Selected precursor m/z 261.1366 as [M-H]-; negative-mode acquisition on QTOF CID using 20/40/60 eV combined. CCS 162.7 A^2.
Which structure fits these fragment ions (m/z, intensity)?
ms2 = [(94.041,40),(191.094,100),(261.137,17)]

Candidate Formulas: C11H23N2O3P (-2.9 ppm), C13H18N4O2 (+3.4 ppm), C13H26OS2 (+5.2 ppm), C8H18F4N4O (+8.4 ppm), C12H22O6 (+8.5 ppm); 9 CHNOPSFCl formulas within 10 ppm
Formula: C13H18N4O2
Groups: amide, pyrrolidine
Smiles: c1cncc(NC(=O)C2CCCN2C(=O)CCC)n1
